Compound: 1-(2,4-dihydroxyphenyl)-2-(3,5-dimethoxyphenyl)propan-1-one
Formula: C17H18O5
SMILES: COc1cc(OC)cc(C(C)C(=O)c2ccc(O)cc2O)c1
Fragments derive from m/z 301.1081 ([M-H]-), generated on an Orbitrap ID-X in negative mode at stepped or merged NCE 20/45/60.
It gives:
INTENSE, > 30 %: 301.106 136.016 108.021
MODERATE, 5–30 %: 80.026 91.019 135.009 107.014 271.060
FAINT, ≤ 5 %: 135.045 109.029 153.019 286.083
